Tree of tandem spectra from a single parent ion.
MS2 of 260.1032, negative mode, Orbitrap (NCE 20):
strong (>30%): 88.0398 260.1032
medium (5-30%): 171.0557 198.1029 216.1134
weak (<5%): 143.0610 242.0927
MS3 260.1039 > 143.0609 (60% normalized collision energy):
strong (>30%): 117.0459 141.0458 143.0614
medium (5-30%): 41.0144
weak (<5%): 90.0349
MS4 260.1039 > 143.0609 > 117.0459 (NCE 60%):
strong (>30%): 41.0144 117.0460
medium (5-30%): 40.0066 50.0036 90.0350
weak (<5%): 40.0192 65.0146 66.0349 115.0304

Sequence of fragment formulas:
C13H14N3O3- -(C4H7NO3)-> C9H7N2- -(C2H2)-> C7H5N2-
1. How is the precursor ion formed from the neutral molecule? [M-H]-
2. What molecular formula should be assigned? C13H15N3O3
3. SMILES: CC(NC(=O)CCc1nc2ccccc2[nH]1)C(=O)O
